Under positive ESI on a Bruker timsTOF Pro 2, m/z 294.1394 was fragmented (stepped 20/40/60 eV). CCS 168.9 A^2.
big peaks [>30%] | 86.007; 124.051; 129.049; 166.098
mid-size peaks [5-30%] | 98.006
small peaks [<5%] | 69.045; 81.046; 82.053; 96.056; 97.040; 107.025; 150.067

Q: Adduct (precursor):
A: [M+H]+
Q: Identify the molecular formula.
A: C13H19N5OS
Q: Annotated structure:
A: CC(C)c1nn(C)cc1NC(=O)N(C)Cc1nccs1
